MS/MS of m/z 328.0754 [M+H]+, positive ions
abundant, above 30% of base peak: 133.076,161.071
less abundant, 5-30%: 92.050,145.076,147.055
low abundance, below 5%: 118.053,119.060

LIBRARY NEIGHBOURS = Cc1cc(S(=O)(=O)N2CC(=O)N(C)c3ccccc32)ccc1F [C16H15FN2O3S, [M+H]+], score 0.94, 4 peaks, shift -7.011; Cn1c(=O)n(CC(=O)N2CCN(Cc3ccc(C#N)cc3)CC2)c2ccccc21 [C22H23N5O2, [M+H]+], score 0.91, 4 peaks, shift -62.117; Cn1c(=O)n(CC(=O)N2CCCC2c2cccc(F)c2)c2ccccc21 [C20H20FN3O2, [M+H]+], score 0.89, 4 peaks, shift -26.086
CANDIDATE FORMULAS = C8H15ClFN7O2S (+0.2 ppm), C16H13N3O3S (+1.1 ppm), C8H18ClN7OS2 (-6.6 ppm), C8H12ClF2N7O3 (+7.0 ppm); 76 CHNOPSFCl formulas within 10 ppm
FORMULA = C16H13N3O3S
FRAGMENTS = 161.071 C9H9N2O+; 133.076 C8H9N2+; 92.050 C6H6N+
SMILES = CN1C(=O)CN(S(=O)(=O)c2cccc(C#N)c2)c2ccccc21
INSTRUMENT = Bruker timsTOF Pro 2
COLLISION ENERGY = 40 eV
CCS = 172.3
